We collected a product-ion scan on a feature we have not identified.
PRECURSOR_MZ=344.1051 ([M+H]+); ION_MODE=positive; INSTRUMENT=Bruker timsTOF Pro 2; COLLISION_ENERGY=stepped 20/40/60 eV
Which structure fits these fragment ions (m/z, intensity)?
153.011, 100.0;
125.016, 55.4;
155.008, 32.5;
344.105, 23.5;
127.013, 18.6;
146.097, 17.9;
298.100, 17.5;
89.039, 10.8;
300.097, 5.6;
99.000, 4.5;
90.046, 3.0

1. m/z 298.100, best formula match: C18H17ClNO+
2. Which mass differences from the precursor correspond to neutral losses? CH2O2 (formic acid (or H2O + CO)) to 298.100
3. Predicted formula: C19H18ClNO3
4. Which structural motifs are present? carboxylic acid, amide, benzene ring, pyrrolidine, aryl chloride
5. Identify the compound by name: 1-(3-chloro-4-methylbenzoyl)-3-phenylpyrrolidine-3-carboxylic acid
6. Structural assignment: Cc1ccc(C(=O)N2CCC(C(=O)O)(c3ccccc3)C2)cc1Cl
